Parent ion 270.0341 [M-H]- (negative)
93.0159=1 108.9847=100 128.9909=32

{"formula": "C12H11ClFNO3", "fragments": "128.9909 C6H3ClF-, 108.9847 C6H2Cl-", "smiles": "Clc1ccc(C(=O)N2CCC(C(=O)O)C2)c(F)c1", "instrument": "Bruker timsTOF Pro 2", "collision_energy": "60 eV", "ccs": "171.7"}
